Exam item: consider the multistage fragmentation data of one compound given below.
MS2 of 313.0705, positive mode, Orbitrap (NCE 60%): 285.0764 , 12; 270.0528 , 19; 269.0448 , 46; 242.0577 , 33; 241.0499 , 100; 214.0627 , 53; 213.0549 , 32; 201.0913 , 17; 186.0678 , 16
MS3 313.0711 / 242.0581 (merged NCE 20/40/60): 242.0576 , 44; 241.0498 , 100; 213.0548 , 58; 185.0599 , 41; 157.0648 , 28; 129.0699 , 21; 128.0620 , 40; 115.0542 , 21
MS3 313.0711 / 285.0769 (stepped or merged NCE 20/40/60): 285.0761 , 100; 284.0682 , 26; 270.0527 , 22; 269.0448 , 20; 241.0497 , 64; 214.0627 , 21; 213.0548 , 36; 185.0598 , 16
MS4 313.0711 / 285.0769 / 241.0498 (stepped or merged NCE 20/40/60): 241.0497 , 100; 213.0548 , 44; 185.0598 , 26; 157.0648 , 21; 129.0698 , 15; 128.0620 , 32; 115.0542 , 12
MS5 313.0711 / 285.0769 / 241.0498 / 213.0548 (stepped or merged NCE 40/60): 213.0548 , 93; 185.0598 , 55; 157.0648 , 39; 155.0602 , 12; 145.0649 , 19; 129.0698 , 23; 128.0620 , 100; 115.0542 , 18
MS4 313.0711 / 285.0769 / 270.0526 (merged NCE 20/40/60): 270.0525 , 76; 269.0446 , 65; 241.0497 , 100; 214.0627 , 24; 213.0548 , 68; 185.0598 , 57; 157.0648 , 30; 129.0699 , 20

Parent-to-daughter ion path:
C17H13O6+, minus C3H3O2 gives C14H10O4+
C17H13O6+, minus CO gives C16H13O5+, minus C2H4O gives C14H9O4+, minus CO gives C13H9O3+
C17H13O6+, minus CO gives C16H13O5+, minus CH3 gives C15H10O5+
Question: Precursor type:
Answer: [M+H]+
Question: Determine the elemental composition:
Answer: C17H12O6
Question: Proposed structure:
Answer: COc1cc2c(c3oc(=O)c4c(c13)CCC4=O)C1C=COC1O2
Question: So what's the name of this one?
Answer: AFLATOXIN B1
